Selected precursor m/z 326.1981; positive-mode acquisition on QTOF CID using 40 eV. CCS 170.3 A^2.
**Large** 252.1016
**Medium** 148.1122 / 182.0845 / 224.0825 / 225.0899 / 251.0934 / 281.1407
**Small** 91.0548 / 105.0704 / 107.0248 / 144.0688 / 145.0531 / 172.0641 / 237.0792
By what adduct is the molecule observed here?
[M+H]+
Determine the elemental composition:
C18H23N5O
SMILES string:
CCN(Cc1ccc(CN(C)C)cc1)c1ncnc2onc(C)c12
